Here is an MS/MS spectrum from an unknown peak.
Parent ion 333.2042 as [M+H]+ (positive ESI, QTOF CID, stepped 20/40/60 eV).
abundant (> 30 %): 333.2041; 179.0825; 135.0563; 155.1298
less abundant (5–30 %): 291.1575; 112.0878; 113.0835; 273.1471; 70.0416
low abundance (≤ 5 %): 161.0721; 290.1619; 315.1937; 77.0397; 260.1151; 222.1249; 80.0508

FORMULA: C16H24N6O2
SMILES: CC1Cc2c(C(=O)N(C)Cc3nncn3C(C)C)n[nH]c2C(C)O1
